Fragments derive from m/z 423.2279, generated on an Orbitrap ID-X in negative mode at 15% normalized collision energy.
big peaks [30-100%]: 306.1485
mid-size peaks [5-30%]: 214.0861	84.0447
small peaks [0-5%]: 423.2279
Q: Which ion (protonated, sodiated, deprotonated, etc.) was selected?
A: [M-H]-
Q: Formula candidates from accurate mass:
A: C22H36ClF3O2 (-1.0 ppm), C15H34Cl2N10 (+1.6 ppm), C25H32N2O4 (-2.4 ppm); 41 CHNOPSFCl formulas within 5 ppm
Q: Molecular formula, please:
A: C25H32N2O4
Q: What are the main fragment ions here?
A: 306.1485 C20H20NO2-; 214.0861 C13H12NO2-; 84.0447 C4H6NO-
Q: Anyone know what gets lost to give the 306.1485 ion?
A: C5H11NO2
Q: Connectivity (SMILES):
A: COC(=O)CCCNC(=O)C(Cc1ccccc1)NC(=O)c1ccc(C(C)(C)C)cc1
